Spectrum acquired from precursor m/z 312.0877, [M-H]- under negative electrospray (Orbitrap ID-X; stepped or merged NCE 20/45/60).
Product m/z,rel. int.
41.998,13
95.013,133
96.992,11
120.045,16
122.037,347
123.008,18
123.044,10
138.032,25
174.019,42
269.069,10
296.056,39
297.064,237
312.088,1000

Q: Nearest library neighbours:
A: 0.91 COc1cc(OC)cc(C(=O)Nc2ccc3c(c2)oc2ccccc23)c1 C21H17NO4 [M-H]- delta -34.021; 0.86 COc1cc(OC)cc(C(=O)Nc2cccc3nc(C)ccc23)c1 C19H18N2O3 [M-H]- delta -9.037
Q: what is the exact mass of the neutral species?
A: 313.0950
Q: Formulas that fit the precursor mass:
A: C17H15NO5 (-0.1 ppm), C9H16F5NO5 (+0.4 ppm), C8H17F2N7S2 (-1.6 ppm), C10H18ClF2N5S (+3.3 ppm), C10H17F6NOS (+4.7 ppm); 25 CHNOPSFCl formulas within 5 ppm
Q: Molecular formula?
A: C17H15NO5
Q: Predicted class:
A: Isocoumarans
Q: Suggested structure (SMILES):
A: C(=O)(Nc1ccc2c(c1)COC2=O)c1cc(OC)cc(OC)c1
